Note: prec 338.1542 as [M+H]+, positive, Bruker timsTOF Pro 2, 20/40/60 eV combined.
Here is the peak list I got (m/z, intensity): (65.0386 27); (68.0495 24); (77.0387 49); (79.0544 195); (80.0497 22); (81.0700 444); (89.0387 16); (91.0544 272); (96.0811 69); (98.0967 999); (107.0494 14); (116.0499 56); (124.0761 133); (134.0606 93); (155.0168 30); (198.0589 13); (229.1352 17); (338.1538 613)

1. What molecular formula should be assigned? C16H23N3O3S
2. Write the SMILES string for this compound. CCNS(=O)(=O)c1cccc(CNC(=O)N2CC3CCC3C2)c1
